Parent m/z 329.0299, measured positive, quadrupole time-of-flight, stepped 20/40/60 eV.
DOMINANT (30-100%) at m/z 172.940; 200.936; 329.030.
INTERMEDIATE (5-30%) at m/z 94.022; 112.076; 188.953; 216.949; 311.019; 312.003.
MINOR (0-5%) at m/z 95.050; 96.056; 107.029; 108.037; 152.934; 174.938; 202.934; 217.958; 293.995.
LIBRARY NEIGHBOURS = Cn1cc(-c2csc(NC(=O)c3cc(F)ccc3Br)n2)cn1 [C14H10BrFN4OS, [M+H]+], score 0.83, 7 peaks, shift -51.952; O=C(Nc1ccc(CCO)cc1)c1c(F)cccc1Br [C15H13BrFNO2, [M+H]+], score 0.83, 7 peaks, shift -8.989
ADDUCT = [M+H]+
NEUTRAL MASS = 328.0223
FORMULA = C13H14BrFN2O2
FRAGMENTS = 312.003 C13H12BrFNO2+; 311.019 C13H13BrFN2O+; 200.936 C7H3BrFO+; 172.940 C6H3BrF+; 112.076 C6H10NO+; 96.056 C6H8O+; 94.022 C6H3F+
SMILES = CC1(CNC(=O)c2cc(F)cc(Br)c2)CCC(=O)N1
